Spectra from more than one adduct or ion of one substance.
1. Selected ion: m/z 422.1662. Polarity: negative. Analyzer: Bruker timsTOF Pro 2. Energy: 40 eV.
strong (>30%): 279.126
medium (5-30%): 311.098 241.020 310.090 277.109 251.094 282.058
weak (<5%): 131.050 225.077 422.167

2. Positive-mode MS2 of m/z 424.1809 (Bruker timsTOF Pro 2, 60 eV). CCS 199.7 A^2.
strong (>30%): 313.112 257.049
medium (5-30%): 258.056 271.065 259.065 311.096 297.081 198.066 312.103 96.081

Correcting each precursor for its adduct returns 423.1735 from 422.1662 as [M-H]-, 423.1736 from 424.1809 as [M+H]+.
{"formula": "C22H25N5O2S", "fragments": "from the [M-H]- precursor, 311.098 C16H15N4OS-, 279.126 C16H15N4O-, 277.109 C16H13N4O-, 251.094 C14H11N4O-, 241.020 C11H5N4OS-", "smiles": "C1CCCCn2c(SCC3CCC(=O)NC3)nc3nn(-c4ccccc4)c(=O)c-3c21"}
